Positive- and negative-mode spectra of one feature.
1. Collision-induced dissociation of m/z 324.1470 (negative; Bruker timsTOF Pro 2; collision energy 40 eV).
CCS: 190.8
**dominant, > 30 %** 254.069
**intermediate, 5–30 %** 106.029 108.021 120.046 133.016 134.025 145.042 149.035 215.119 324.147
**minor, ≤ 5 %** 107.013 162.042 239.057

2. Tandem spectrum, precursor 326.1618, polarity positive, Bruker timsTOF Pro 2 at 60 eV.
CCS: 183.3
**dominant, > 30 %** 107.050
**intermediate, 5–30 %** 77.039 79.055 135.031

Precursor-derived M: 325.1543 from 324.1470 as [M-H]-, 325.1545 from 326.1618 as [M+H]+.
Question: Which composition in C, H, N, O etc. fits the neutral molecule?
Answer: C17H19N5O2
Question: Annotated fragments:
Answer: from the [M-H]- precursor, 254.069 C12H8N5O2-; 133.016 C5HN4O-; 120.046 C7H6NO-
Question: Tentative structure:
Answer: O=c1nc(NCc2ccc(OC3CCCC3)cc2)[nH]c2[nH]ncc12
Question: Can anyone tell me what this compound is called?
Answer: 6-({[4-(cyclopentyloxy)phenyl]methyl}amino)-1H,4H,7H-pyrazolo[3,4-d]pyrimidin-4-one
